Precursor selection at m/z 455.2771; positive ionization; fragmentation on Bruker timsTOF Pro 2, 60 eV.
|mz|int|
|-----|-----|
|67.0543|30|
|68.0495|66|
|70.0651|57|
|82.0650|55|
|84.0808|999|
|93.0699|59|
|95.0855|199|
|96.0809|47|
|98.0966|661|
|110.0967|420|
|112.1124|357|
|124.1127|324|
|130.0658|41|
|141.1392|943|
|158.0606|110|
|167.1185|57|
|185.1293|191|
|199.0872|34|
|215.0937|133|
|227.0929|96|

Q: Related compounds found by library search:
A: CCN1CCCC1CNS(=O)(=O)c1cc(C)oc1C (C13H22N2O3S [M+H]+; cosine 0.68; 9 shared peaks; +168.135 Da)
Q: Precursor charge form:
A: [M+H]+
Q: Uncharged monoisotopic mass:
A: 454.2692
Q: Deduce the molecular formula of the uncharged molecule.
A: C24H34N6O3
Q: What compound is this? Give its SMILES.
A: Cc1ccc2c(c1)c(=O)n(C)c1nnc(CN3CCCCC3C(C)NC(=O)OC(C)(C)C)n21
